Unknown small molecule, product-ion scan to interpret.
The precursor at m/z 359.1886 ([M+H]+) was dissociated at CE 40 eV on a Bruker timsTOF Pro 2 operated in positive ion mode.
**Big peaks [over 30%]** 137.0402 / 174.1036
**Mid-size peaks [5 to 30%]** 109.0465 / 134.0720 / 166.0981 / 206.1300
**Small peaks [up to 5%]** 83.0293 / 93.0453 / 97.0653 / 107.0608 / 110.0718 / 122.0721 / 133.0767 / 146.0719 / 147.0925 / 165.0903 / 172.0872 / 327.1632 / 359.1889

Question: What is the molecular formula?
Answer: C19H23FN4O2
Question: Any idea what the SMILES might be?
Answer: COC1CC(CNC(=O)c2cc(F)ccc2C)N(c2cc(C)ncn2)C1
